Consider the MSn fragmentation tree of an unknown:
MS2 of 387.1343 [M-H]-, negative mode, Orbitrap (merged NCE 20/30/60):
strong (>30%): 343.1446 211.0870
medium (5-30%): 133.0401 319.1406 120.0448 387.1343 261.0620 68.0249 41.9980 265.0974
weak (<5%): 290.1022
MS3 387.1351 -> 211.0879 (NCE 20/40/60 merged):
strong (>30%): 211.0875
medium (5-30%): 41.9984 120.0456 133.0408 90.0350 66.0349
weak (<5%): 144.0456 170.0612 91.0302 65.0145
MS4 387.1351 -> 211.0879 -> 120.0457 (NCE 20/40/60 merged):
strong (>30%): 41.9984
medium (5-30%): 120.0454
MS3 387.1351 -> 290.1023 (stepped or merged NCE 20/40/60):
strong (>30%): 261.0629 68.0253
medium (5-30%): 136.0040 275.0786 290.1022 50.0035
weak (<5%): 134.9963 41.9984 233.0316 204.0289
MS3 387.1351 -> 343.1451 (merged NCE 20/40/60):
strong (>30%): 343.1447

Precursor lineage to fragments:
C23H19N2O4- -(C10H8O3)-> C13H11N2O- -(C6H5N)-> C7H6NO-
C23H19N2O4- -(CO2)-> C22H19N2O2-
formula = C23H20N2O4
smiles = O=C(CCc1ccccc1)Nc1cccc(NC(=O)c2ccccc2C(=O)O)c1
